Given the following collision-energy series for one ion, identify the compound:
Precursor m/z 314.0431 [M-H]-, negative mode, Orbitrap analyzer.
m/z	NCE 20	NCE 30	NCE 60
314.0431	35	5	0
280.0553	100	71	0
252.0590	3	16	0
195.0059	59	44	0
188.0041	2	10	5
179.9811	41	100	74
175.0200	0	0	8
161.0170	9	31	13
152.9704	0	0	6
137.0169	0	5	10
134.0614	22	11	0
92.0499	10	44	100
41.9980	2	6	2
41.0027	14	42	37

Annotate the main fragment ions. 195.0059 C8H7N2S2-, 179.9811 C7H4N2S2-, 134.0614 C8H8NO-, 92.0499 C6H6N-, 41.0027 C2HO-. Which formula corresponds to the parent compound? C15H13N3OS2. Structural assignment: O=C(CSCc1ccc2nsnc2c1)Nc1ccccc1.
